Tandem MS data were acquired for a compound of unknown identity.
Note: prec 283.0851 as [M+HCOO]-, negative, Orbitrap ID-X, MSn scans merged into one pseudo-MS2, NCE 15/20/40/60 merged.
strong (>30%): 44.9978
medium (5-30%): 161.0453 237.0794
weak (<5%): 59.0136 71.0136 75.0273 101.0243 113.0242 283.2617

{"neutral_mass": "238.0875", "precursor_ion": "C10H19O7S-", "fragments": "237.0794 C9H17O5S-, 161.0453 C6H9O5-, 113.0242 C5H5O3-, 101.0243 C4H5O3-, 59.0136 C2H3O2-", "neutral_losses": "CH2O2 (formic acid from the adduct) to 237.0794", "diagnostic_ions": "113.0242 = hexuronic-acid or hexose ring fragment", "formula": "C9H18O5S", "rdbe": "1", "class": "Organooxygen compounds / Carbohydrates and carbohydrate conjugates", "groups": "alcohol; thioether", "smiles": "CC(C)SC1OC(CO)C(O)C(O)C1O", "name": "IPTG"}
